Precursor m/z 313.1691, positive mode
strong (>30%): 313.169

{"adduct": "[M+H]+", "candidate_formulas": "C14H24N4O2S (-0.6 ppm), C14H30ClO3P (-0.9 ppm), C15H30Cl2O2 (-1.5 ppm), C9H25ClN8S (+2.2 ppm), C15H25N2O3P (+4.9 ppm); 14 CHNOPSFCl formulas within 5 ppm", "formula": "C14H24N4O2S", "instrument": "Orbitrap ID-X", "collision_energy": "NCE 20%"}
